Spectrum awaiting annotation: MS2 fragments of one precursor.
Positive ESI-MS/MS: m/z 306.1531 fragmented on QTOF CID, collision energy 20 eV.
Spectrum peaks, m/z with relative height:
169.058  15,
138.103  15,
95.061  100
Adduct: [M+H]+
Neutral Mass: 305.1452
Formula: C15H17F2N5
Rdbe: 9
Smiles: CC(NCc1cnn(C)c1)c1nc2ccccc2n1C(F)F
Name: {1-[1-(difluoromethyl)-1H-1,3-benzodiazol-2-yl]ethyl}[(1-methyl-1H-pyrazol-4-yl)methyl]amine
